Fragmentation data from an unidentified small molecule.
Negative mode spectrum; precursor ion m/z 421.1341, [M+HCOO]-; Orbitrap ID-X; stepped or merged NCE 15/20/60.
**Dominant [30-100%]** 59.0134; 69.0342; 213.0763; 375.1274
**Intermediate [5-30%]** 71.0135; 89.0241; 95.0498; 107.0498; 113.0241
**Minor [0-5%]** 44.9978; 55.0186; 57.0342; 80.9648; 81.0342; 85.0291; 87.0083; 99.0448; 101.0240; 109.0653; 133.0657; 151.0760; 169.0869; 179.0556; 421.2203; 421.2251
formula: C16H24O10
name: Loganic acid
smiles: CC1C(O)CC2C(C(=O)O)=COC(OC3OC(CO)C(O)C(O)C3O)C21
reported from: Strychnos lucida, Strychnos nux-vomica and 63 more
